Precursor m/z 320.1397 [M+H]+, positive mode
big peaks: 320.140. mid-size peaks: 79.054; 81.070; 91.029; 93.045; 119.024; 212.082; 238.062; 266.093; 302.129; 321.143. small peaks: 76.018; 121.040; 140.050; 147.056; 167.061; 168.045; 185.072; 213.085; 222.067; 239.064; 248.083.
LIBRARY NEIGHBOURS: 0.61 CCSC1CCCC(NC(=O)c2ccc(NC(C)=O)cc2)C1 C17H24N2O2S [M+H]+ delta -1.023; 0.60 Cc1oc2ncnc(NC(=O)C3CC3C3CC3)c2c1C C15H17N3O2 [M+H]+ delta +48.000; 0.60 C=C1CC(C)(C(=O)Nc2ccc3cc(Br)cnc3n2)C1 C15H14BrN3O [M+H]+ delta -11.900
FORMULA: C19H17N3O2
PRECURSOR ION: C19H18N3O2+
GROUPS: amide; nitrile; benzene ring; pyridine
SMILES: N#Cc1ccccc1Oc1ccc(NC(=O)C2CC=CCC2)cn1
INSTRUMENT: Bruker timsTOF Pro 2
COLLISION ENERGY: 20/40/60 eV combined
CCS: 181.6
